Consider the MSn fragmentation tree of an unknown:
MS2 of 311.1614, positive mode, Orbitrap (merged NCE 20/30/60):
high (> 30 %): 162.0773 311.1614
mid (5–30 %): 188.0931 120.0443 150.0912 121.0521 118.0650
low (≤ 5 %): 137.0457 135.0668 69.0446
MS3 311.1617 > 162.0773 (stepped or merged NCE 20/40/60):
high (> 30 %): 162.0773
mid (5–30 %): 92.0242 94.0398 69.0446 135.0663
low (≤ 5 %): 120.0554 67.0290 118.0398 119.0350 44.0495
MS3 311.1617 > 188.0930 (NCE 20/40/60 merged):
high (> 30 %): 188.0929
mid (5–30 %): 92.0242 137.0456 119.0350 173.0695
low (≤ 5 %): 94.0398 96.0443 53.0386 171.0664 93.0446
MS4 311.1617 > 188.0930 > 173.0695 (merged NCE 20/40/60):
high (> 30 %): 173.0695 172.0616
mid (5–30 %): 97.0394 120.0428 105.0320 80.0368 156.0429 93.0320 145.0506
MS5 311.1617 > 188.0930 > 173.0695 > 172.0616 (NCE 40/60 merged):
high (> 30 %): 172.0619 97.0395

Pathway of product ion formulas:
C16H19N6O+ -(C9H11NO)-> C7H8N5+
C16H19N6O+ -(C7H9NO)-> C9H10N5+ -(CH3)-> C8H7N5+ -(H)-> C8H6N5+
ADDUCT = [M+H]+
FORMULA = C16H18N6O
SMILES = COc1ccccc1N1CCN(c2ncc(C#N)c(N)n2)CC1
